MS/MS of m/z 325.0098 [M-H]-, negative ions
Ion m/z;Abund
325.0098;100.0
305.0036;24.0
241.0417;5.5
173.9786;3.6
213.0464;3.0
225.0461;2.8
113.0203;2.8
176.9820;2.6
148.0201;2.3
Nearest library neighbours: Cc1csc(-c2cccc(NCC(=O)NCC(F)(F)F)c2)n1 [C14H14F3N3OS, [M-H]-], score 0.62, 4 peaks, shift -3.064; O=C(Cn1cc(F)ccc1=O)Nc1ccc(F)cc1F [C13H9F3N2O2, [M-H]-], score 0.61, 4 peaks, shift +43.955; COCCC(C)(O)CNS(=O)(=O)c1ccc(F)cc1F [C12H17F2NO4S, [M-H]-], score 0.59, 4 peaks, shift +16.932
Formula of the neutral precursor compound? C13H8F2N2O4S
Fragment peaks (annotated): 305.0036 C13H6FN2O4S-
So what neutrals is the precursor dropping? FH (hydrogen fluoride) to 305.0036
Functional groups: sulfonamide; benzene ring; furan; aryl fluoride
Assigned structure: O=S(=O)(Nc1cc(-c2ccoc2)no1)c1ccc(F)cc1F
Identity: 2,4-DIFLUORO-N-[3-(FURAN-3-YL)-1,2-OXAZOL-5-YL]BENZENE-1-SULFONAMIDE
MS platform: Orbitrap ID-X
Collision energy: NCE 20
